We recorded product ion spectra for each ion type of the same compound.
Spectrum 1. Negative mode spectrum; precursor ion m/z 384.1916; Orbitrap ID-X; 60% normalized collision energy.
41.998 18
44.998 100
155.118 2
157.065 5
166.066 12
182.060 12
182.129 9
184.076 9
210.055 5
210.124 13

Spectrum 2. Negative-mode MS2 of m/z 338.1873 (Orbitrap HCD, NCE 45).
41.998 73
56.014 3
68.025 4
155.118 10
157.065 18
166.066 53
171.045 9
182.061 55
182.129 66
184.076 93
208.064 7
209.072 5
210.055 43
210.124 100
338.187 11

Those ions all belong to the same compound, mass 339.1934 from 384.1916 as [M+HCOO]-, 339.1946 from 338.1873 as [M-H]-.
Neutral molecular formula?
C20H25N3O2
Annotate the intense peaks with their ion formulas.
from the [M-H]- precursor, 210.124 C10H16N3O2-, 184.076 C12H10NO-, 182.129 C9H16N3O-, 182.061 C12H8NO-, 41.998 CNO-
Please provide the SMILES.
CN1CCC(CNC(=O)CNC(=O)c2ccc3ccccc3c2)CC1
